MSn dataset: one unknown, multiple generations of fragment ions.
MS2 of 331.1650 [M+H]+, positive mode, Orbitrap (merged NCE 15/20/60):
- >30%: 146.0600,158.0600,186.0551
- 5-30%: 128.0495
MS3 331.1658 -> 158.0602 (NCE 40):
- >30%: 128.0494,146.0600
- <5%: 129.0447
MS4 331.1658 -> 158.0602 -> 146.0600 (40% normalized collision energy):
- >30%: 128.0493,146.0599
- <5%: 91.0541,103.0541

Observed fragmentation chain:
C18H23N2O4+ -(C8H15NO3)-> C10H8NO+ -(C)-> C9H8NO+
Formula: C18H22N2O4
Smiles: CCC(CC)(NC(=O)Cn1ccc2ccccc2c1=O)C(=O)OC
